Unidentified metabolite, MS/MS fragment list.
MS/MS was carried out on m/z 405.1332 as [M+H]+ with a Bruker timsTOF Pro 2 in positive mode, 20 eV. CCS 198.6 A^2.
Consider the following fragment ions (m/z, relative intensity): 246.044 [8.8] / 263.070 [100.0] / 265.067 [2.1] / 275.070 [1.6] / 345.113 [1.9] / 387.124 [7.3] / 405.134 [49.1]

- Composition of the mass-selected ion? C19H22ClN4O4+
- Characteristic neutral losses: H2O (water) to 387.124
- Composition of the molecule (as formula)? C19H21ClN4O4
- IHD? 11
- Canonical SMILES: O=C(O)CC1(NC(=O)c2nc(C3CC3)n(-c3ccccc3Cl)n2)CCOCC1
